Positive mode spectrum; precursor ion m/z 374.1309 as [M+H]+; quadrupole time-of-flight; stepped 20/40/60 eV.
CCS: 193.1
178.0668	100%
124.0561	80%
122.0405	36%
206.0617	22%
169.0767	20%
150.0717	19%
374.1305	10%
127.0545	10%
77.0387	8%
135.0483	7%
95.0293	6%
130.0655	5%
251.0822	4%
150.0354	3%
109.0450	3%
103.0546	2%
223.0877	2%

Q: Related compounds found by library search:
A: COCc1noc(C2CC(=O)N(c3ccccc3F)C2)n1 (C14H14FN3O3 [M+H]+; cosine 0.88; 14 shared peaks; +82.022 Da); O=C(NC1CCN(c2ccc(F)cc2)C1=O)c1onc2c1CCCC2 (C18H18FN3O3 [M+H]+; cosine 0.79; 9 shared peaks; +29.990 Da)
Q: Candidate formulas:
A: C22H16FN3O2 (+2.6 ppm), C16H18F3N3O4 (-3.5 ppm), C25H15N3O (+5.7 ppm), C17H14F3N7 (-7.1 ppm); 103 CHNOPSFCl formulas within 10 ppm
Q: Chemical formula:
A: C22H16FN3O2
Q: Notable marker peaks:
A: 109.0450 = fluorobenzyl, 77.0387 = phenyl
Q: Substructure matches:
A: lactam; benzene ring; aryl fluoride
Q: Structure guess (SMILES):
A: O=C1CC(c2nc(-c3ccc4ccccc4c3)no2)CN1c1ccccc1F
Q: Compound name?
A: 1-(2-fluorophenyl)-4-[3-(naphthalen-2-yl)-1,2,4-oxadiazol-5-yl]pyrrolidin-2-one
